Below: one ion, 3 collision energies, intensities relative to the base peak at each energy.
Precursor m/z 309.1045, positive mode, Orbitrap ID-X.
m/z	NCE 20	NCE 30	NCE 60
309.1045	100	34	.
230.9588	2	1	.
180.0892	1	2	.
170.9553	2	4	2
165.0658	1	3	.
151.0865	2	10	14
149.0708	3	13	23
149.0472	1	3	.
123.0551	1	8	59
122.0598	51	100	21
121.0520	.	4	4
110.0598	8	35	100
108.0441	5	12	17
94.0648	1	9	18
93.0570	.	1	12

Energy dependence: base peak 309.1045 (C15H15F2N2O3+) at low CE -> 110.0598 (C6H8NO+) at high CE.
1. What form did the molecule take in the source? [M+H]+
2. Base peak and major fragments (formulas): 151.0865 C8H11N2O+, 149.0708 C8H9N2O+, 123.0551 C6H7N2O+, 122.0598 C7H8NO+, 110.0598 C6H8NO+, 108.0441 C6H6NO+, 94.0648 C6H8N+, 93.0570 C6H7N+
3. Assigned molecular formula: C15H14F2N2O3
4. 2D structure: COc1ncccc1CNC(=O)COc1ccc(F)c(F)c1
5. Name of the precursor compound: 2-(3,4-DIFLUOROPHENOXY)-N-[(2-METHOXYPYRIDIN-3-YL)METHYL]ACETAMIDE
